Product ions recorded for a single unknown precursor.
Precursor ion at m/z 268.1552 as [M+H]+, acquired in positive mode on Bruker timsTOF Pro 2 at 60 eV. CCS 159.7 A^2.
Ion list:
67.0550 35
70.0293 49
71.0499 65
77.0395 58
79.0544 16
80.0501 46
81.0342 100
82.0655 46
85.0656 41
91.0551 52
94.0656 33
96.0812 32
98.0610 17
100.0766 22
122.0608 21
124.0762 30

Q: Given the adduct [M+H]+, what is the neutral mass? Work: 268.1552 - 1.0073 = 267.1479 Da.
Candidates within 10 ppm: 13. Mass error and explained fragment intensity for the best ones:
C15H17N5 -1.8 ppm, 63%
C14H21NO4 +3.2 ppm, 100%
C12H18FN5O -6.0 ppm, 100%
Tie-break: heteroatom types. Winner C14H21NO4 (+3.2 ppm, RDBE 5); runner-up C12H18FN5O needs more element kinds.
Going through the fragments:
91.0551 C7H7+, loss of C7H15NO4
85.0656 C5H9O+, loss of C9H13NO3
82.0655 C5H8N+, loss of C9H14O4
81.0342 C5H5O+, loss of C9H17NO3
80.0501 C5H6N+, loss of C9H16O4
77.0395 C6H5+, loss of C8H17NO4
71.0499 C4H7O+, loss of C10H15NO3
70.0293 C3H4NO+, loss of C11H18O3
67.0550 C5H7+, loss of C9H15NO4
Which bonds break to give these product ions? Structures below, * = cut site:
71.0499 *OCC1(*)CC1
67.0550 *CC1(C*)CC1
Structure: C1COCC2(CC2)CN1C(=O)C1CCC1C(=O)OC (C14H21NO4).
The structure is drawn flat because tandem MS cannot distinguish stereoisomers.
